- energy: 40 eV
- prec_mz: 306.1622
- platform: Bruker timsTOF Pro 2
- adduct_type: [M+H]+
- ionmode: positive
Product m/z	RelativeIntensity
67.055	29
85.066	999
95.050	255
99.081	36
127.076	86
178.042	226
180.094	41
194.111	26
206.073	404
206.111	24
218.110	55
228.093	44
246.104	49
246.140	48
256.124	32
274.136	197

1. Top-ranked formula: C16H20FN3O2
2. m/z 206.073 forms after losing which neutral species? C6H12O
3. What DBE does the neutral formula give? 8
4. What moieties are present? amide; methoxy; benzene ring; imidazole; aryl fluoride
5. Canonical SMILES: CCn1c(NC(=O)C2(CCOC)CC2)nc2cc(F)ccc21
